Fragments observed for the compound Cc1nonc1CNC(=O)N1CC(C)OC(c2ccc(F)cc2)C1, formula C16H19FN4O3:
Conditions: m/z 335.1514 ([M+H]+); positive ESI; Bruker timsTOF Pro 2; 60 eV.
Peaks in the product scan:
77.0393/0.17|101.0394/0.19|103.0548/0.47|109.0455/1.00 "C7H6F+"|115.0553/0.08|121.0458/0.19 "C8H6F+"|122.0499/0.23|123.0611/0.18 "C8H8F+"|133.0456/0.09 "C9H6F+"|135.0535/0.17 "C7H7N2O+"|136.0569/0.28 "C8H7FN+"|137.0639/0.15 "C8H8FN+"|146.0536/0.43|148.0568/0.40 "C9H7FN+"|161.0680/0.07|162.0723/0.13 "C10H9FN+"
Ion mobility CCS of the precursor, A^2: 181.7
